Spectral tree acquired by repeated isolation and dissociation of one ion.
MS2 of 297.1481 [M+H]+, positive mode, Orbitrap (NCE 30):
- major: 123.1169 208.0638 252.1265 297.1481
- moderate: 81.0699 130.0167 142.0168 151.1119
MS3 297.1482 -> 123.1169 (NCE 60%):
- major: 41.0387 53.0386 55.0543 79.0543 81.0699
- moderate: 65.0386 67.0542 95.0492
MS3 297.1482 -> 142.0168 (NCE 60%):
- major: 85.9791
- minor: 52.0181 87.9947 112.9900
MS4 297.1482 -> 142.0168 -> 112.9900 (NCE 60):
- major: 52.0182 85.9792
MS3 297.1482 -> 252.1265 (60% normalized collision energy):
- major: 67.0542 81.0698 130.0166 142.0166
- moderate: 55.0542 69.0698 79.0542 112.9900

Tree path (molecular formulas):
C14H22ClN4O+ -(C5H7ClN4O)-> C9H15+
C14H22ClN4O+ -(C9H17NO)-> C5H5ClN3+ -(CH3N)-> C4H2ClN2+
C14H22ClN4O+ -(CH3NO)-> C13H19ClN3+
{"formula": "C14H21ClN4O", "smiles": "CC(C)(CC1CCCN(c2ncncc2Cl)C1)C(N)=O"}
